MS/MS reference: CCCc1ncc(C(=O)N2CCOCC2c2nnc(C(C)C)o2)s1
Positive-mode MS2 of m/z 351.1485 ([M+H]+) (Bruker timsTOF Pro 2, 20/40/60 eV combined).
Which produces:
83.991 (4), 126.038 (61), 154.033 (100), 168.000 (3), 183.060 (4), 197.039 (3), 239.086 (14), 266.097 (5), 351.149 (24)
